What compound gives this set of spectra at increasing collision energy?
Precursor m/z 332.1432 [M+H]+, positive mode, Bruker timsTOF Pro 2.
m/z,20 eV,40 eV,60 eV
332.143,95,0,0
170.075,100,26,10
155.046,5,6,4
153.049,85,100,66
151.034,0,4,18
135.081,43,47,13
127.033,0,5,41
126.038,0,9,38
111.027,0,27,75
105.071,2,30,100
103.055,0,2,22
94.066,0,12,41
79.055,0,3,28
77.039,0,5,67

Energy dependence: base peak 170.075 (C7H12N3S+) at low CE -> 105.071 (C8H9+) at high CE.
1. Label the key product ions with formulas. 170.075 C7H12N3S+, 153.049 C7H9N2S+, 151.034 C7H7N2S+, 135.081 C9H11O+, 127.033 C5H7N2S+, 126.038 C6H8NS+, 105.071 C8H9+, 103.055 C8H7+
2. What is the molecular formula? C17H21N3O2S
3. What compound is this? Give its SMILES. Cc1ccc(OC)c(CC(=O)NC2CCc3nc(N)sc3C2)c1
